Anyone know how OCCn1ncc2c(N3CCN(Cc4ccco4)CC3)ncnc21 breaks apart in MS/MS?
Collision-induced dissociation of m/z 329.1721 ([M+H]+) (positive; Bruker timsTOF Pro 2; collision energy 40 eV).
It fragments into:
81.035 [999]
162.078 [69]
188.093 [42]
192.089 [25]
193.096 [66]
206.104 [112]
232.121 [33]
247.131 [35]
329.173 [62]
